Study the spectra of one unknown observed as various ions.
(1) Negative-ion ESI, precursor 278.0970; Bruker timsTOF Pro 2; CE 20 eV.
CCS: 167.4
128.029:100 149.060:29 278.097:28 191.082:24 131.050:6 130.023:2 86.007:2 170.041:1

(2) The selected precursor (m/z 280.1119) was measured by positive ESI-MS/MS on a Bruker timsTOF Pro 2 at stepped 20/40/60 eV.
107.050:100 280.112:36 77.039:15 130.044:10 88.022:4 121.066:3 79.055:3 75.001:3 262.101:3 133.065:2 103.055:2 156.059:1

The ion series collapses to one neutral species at 279.1043 from 278.0970 as [M-H]-; 279.1046 from 280.1119 as [M+H]+.
Based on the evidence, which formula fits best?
C13H17N3O2S
Fragment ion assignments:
from the [M+H]+ precursor, 130.044 C4H8N3S+; 107.050 C7H7O+; 77.039 C6H5+
Propose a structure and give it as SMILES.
CCc1nsc(NC(CO)Cc2ccc(O)cc2)n1
